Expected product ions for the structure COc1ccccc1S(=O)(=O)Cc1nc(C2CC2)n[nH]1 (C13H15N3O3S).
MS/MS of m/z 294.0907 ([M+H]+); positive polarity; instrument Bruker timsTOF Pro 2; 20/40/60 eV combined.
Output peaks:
294.0904;1000|123.0796;734|122.0713;536 C6H8N3+|155.0179;337 C7H7O2S+|97.0106;296 C5H5S+|125.0060;206 C6H5OS+|68.0501;170
